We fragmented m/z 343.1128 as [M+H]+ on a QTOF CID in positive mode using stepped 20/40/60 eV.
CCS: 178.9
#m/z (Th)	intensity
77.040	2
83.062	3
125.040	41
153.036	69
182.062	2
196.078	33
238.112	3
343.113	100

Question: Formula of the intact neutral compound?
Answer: C15H19FN2O4S
Question: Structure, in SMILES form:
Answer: O=C(O)c1ccc(CN2CCN(S(=O)(=O)C3CC3)CC2)c(F)c1
